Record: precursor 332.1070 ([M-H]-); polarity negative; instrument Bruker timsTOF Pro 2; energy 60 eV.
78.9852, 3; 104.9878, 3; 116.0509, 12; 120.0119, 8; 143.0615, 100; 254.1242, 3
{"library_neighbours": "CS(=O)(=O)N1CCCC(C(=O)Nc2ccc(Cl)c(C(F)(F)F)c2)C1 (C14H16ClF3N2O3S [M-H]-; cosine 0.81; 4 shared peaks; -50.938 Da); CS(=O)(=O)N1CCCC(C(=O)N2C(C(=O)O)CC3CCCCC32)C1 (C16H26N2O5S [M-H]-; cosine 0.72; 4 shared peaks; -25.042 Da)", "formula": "C16H19N3O3S", "fragments": "143.0615 C9H7N2-; 120.0119 C3H6NO2S-; 78.9852 CH3O2S-", "smiles": "CS(=O)(=O)N1CCCC(C(=O)Nc2cnc3ccccc3c2)C1"}
